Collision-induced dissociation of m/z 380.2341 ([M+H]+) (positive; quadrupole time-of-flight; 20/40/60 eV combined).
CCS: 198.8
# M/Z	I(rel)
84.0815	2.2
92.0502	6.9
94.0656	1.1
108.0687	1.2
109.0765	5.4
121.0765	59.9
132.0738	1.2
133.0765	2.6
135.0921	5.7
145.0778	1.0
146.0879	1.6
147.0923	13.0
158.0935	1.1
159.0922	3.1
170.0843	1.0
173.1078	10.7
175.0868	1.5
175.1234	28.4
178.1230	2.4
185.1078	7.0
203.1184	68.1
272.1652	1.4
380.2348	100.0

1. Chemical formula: C23H29N3O2
2. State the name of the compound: 5-methyl-2-[4-(4-phenoxypiperidine-1-carbonyl)piperidin-1-yl]pyridine
3. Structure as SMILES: Cc1ccc(N2CCC(C(=O)N3CCC(Oc4ccccc4)CC3)CC2)nc1
